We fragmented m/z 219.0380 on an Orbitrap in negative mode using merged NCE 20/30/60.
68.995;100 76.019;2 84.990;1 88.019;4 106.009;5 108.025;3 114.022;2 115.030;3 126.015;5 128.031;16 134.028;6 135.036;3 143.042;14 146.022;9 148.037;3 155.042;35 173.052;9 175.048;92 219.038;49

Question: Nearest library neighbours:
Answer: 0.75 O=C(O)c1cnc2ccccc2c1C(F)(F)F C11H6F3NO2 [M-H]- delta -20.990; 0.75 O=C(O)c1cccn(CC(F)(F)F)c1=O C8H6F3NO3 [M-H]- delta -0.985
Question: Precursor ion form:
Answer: [M-H]-
Question: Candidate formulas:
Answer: C6H12N4OS2 (+0.1 ppm), C13H10ClF (-1.0 ppm), C11H6F2N2O (+2.1 ppm), C8H7F3N2O2 (-3.1 ppm)
Question: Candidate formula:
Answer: C8H7F3N2O2
Question: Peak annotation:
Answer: 175.048 C7H6F3N2-, 155.042 C7H5F2N2-, 143.042 C6H5F2N2-, 128.031 C6H4F2N-, 68.995 CF3-
Question: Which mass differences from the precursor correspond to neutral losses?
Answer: CO2 (carbon dioxide) to 175.048
Question: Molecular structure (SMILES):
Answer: O=C(O)CNc1ccc(C(F)(F)F)cn1
